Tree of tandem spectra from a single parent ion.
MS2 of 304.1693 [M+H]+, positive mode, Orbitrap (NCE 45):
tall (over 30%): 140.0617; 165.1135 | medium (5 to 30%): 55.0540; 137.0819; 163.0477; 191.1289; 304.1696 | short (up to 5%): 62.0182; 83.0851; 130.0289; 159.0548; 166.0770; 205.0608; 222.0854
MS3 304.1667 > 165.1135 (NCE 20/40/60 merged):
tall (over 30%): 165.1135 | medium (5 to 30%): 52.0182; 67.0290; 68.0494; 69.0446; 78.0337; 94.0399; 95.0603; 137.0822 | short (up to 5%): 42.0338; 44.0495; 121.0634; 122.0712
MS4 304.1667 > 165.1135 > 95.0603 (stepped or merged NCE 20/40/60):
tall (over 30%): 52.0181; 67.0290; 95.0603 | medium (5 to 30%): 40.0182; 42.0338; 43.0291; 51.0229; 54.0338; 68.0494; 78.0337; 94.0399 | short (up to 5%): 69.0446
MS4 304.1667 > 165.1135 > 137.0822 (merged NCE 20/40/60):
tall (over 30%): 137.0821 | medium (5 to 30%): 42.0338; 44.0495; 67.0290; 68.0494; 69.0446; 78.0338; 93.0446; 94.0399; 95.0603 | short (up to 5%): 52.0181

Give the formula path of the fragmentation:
C14H19FN7+ -(C6H6FN3)-> C8H13N4+ -(C2H4)-> C6H9N4+
Question: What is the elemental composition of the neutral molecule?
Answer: C14H18FN7
Question: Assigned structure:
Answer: CCNc1ccnc(N2CCN(c3ncc(F)cn3)CC2)n1
